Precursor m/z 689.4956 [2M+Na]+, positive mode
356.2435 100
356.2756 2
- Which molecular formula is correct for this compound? C18H31N5O
- Instrument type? Bruker timsTOF Pro 2
- Which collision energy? 40 eV
- CCS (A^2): 260.2
